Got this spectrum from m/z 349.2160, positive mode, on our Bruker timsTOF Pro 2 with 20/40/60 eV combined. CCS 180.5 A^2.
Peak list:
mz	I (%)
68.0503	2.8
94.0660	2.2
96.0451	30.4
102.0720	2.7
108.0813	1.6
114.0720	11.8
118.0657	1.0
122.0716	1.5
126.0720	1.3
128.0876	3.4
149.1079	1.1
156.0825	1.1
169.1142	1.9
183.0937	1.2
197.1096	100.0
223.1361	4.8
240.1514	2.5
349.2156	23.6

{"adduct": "[M+H]+", "neutral_mass": "348.2074", "precursor_ion": "C17H26FN6O+", "fragments": "223.1361 C11H16FN4+; 197.1096 C10H14FN2O+; 128.0876 C7H11FN+; 114.0720 C6H9FN+; 96.0451 C5H6NO+", "formula": "C17H25FN6O", "rdbe": "8", "groups": "tertiary amine, pyrrolidine", "smiles": "Cc1cc(CN2CC(F)CC2CN(C)Cc2nc(C3CC3)n[nH]2)on1"}
